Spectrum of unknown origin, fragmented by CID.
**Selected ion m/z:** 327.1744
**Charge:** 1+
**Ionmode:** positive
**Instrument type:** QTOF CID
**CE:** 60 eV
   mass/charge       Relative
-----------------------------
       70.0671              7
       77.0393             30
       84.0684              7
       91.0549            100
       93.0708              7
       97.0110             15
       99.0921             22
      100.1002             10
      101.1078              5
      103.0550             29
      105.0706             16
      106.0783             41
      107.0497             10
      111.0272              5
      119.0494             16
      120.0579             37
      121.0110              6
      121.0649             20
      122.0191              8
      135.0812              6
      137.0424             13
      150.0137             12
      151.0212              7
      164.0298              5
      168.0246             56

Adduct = [M+H]+
Formula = C16H26N2O3S
Smiles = CCOc1ccc(C(C)C)cc1S(=O)(=O)N1CCN(C)CC1
